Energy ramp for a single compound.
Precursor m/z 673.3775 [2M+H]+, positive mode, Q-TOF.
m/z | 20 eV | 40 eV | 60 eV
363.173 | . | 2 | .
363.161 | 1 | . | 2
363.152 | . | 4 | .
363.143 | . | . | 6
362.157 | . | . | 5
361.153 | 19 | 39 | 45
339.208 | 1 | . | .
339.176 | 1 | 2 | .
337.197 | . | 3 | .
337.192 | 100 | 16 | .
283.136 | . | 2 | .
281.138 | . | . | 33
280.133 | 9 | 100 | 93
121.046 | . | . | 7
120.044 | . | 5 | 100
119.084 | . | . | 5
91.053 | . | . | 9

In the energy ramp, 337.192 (C21H25N2O2+) starts as the base peak and 120.044 (C7H6NO+) ends as it.
Question: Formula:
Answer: C21H24N2O2
Question: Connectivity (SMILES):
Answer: Cc1ccc(CCC(=O)Nc2ccc(C(=O)NC3CC3)cc2)c(C)c1
Question: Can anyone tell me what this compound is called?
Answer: N-cyclopropyl-4-[3-(2,4-dimethylphenyl)propanamido]benzamide
